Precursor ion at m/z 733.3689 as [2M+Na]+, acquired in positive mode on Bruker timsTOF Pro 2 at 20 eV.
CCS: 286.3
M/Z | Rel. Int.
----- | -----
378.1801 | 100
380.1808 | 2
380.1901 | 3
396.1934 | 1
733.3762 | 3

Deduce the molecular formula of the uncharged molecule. C20H25N3O3
Sum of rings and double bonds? 10
